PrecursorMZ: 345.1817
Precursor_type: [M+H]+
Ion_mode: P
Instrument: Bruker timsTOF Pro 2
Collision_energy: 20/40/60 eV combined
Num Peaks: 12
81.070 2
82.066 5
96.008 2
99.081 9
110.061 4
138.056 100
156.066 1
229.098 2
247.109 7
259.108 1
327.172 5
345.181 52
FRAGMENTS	247.109 C13H15N2O3+; 138.056 C7H8NO2+; 99.081 C6H11O+
FORMULA	C19H24N2O4
RDBE	9
SMILES	C(C)(C)c1ocnc1C(=O)Nc1ccc(OCC2CCOCC2)cc1
